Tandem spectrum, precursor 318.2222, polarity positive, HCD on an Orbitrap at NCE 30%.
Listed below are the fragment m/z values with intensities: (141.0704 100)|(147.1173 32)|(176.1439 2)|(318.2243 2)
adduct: [M+H]+
neutral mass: 317.2143
precursor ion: C23H28N+
fragments: 147.1173 C11H15+; 141.0704 C11H9+
formula: C23H27N
rdbe: 11
class: Naphthalenes
groups: tertiary amine; benzene ring
smiles: CN(Cc1ccc(C(C)(C)C)cc1)Cc1cccc2ccccc12
name: butenafine
